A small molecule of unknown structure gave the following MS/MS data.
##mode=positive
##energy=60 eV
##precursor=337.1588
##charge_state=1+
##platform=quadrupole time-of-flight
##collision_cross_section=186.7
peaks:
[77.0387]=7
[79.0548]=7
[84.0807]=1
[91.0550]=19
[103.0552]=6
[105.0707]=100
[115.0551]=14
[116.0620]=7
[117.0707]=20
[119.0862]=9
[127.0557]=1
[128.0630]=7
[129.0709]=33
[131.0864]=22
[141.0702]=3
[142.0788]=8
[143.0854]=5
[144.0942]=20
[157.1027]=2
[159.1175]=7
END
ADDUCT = [M+H]+
FORMULA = C17H24N2O3S
SMILES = Cc1ccccc1C1CCN(C(=O)NC2CCS(=O)(=O)C2)CC1
NAME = N-(1,1-dioxo-1lambda6-thiolan-3-yl)-4-(2-methylphenyl)piperidine-1-carboxamide
